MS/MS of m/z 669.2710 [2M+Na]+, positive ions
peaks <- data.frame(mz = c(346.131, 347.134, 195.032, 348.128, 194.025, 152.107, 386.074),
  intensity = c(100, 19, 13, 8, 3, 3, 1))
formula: C14H21N5O2S
precursor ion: C28H42N10NaO4S2+
smiles: Cc1nnc(SC(C)c2ncc(C(C)(C)C)o2)n1CC(N)=O
instrument: Bruker timsTOF Pro 2
collision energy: stepped 20/40/60 eV
ccs: 257.8
